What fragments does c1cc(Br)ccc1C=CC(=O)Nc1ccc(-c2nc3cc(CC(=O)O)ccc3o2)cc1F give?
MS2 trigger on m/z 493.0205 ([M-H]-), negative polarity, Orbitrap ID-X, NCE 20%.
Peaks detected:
78.918 [61.7] Br-, 429.023 [10.2] C23H14BrN2O2-, 473.012 [100.0] C24H14BrN2O4-, 493.019 [83.6] C24H15BrFN2O4-
